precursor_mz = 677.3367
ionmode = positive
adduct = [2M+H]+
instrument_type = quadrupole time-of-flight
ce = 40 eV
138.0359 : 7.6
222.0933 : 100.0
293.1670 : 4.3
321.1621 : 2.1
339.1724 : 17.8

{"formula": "C17H23FN2O4", "rdbe": "7"}
